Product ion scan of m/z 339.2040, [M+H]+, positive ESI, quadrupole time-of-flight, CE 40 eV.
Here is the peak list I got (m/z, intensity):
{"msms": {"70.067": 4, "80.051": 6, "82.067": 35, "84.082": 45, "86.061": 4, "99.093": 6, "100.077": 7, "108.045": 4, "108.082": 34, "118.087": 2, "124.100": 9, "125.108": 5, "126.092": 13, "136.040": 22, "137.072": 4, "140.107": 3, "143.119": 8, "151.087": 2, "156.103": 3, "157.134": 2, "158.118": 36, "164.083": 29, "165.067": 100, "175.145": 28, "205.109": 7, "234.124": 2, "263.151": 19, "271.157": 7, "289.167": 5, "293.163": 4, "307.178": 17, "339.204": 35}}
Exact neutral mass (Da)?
338.1954
Looking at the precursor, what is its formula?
C16H27N4O4+
Formula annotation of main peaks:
165.067 C8H9N2O2+; 158.118 C8H16NO2+; 108.082 C7H10N+; 84.082 C5H10N+; 82.067 C5H8N+
Calculated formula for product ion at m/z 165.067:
C8H9N2O2+
Which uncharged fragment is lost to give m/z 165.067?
C8H18N2O2
What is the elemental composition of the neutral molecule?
C16H26N4O4
Ring/double-bond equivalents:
6
Which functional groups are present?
amide, alcohol, methoxy, tertiary amine, pyrrolidine
Tentative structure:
COCC(O)CN1CCC(NC(=O)c2c(C)c(C)nn(C)c2=O)C1
